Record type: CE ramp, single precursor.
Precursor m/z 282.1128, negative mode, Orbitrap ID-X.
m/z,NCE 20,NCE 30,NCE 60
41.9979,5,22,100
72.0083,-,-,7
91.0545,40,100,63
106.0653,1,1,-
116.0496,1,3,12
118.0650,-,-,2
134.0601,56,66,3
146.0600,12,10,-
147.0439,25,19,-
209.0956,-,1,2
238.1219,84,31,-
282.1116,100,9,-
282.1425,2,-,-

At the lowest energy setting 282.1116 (C17H16NO3-) is the base peak; at the highest, 41.9979 (CNO-) is.
1. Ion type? [M-H]-
2. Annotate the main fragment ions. 238.1219 C16H16NO-; 147.0439 C9H7O2-; 146.0600 C9H8NO-; 134.0601 C8H8NO-; 116.0496 C8H6N-; 91.0545 C7H7-; 41.9979 CNO-
3. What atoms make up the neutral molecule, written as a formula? C17H17NO3
4. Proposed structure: Cc1ccc(C(=O)NC(Cc2ccccc2)C(=O)O)cc1
